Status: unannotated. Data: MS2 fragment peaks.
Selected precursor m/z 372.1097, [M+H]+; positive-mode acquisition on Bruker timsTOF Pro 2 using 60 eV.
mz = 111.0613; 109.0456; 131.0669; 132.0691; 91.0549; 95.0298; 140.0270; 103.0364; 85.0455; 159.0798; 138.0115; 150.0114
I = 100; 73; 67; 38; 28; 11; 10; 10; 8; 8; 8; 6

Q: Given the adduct [M+H]+, what is the neutral mass? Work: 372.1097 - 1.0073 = 371.1024 Da.
Against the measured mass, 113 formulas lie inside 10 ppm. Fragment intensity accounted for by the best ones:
C13H18F4N3O3P +0.6 ppm, 100%
C19H21Cl2F2N +1.4 ppm, 100%
C12H14F5N5O3 +2.0 ppm, 100%
C18H15F2N5S +2.2 ppm, 100%
C17H17ClF3N3O +3.2 ppm, 100%
Fragments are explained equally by C17H17ClF3N3O and C19H21Cl2F2N; identified formula C17H17ClF3N3O (+3.2 ppm, RDBE 9).
Subformula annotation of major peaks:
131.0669 C7H9F2+, loss of C10H9ClFN3O
103.0364 C5H5F2+, loss of C12H13ClFN3O
85.0455 C5H6F+, loss of C12H12ClF2N3O
Conclusion: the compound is c1(NC(=O)C2CCC(C(F)(F)F)CC2)cnn(-c2ccccc2Cl)c1, formula C17H17ClF3N3O.
